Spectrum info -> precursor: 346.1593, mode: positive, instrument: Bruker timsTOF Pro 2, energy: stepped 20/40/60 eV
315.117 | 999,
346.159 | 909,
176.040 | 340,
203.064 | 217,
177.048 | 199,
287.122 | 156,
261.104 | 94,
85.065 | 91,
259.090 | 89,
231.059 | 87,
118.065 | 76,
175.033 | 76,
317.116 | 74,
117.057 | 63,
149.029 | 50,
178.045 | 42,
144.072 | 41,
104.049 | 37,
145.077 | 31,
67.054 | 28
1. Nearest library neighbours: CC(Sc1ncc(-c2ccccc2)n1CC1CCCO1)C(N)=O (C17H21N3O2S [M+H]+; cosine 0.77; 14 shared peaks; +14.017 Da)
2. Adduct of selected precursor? [M+H]+
3. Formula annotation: C18H23N3O2S
4. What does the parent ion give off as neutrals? CH5N (methylamine) to 315.117
5. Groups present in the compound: amide; thioether; benzene ring; imidazole
6. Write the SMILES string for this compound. CNC(=O)C(C)Sc1ncc(-c2ccccc2)n1CC1CCCO1
